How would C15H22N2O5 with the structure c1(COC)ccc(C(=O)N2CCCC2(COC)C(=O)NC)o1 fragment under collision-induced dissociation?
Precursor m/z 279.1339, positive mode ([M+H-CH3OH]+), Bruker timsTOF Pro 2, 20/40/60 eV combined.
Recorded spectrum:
major [over 30%]: 111.0444, 139.0398, 279.1345
moderate [5 to 30%]: 82.0652, 162.0918, 220.0968, 236.0923, 238.1074, 252.1239
minor [up to 5%]: 83.0490, 106.0656, 120.0812, 123.0921, 148.0765, 178.0863, 191.1193, 248.0946
